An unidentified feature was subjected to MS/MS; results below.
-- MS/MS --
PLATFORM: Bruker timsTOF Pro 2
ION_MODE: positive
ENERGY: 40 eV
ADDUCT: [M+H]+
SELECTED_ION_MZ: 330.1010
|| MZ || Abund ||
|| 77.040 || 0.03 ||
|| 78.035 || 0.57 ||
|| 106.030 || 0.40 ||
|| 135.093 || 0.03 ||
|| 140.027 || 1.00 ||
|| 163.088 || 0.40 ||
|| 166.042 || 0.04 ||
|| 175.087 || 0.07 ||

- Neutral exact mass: 329.0931
- What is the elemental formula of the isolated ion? C17H17ClN3O2+
- Write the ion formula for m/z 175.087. C10H11N2O+
- Which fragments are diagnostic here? 77.040 = phenyl
- What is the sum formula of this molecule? C17H16ClN3O2
- From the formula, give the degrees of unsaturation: 11
- What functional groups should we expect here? amide; lactam; benzene ring; pyridine; aryl chloride
- Propose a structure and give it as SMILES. CN(C(=O)c1ccccn1)C1CCN(c2ccccc2Cl)C1=O
